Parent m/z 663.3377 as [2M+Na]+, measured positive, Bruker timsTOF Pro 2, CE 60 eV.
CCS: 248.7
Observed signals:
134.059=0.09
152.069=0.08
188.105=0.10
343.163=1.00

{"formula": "C17H24N2O4", "fragments": "343.163 C17H24N2NaO4+; 188.105 C10H15NNaO+; 152.069 C6H11NNaO2+", "rdbe": "7", "smiles": "COCC(Cc1ccccc1)NC(=O)N1CCCC(C(=O)O)C1"}
